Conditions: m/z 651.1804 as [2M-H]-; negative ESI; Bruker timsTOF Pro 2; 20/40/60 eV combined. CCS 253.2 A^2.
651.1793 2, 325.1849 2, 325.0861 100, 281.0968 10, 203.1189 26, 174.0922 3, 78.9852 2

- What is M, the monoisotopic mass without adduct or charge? 326.0936
- Which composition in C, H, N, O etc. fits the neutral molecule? C14H18N2O5S
- Peak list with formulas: 325.0861 C14H17N2O5S-, 281.0968 C13H17N2O3S-, 203.1189 C12H15N2O-
- Canonical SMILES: CS(=O)(=O)N1CCC(NC(=O)c2ccc(C(=O)O)cc2)CC1
- Identity: 4-[(1-methanesulfonylpiperidin-4-yl)carbamoyl]benzoic acid
